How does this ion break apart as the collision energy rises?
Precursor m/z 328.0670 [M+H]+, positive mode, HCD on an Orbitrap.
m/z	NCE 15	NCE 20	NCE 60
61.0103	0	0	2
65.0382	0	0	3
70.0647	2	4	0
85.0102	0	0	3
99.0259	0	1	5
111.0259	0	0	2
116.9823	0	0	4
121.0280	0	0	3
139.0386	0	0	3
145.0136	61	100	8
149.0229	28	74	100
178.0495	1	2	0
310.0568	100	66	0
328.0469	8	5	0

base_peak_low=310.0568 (C14H16NO3S2+); base_peak_high=149.0229 (C8H5O3+)
Q: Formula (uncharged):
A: C14H17NO4S2
Q: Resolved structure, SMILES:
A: O=C(NCC1(O)CSCCSC1)c1ccc2c(c1)OCO2
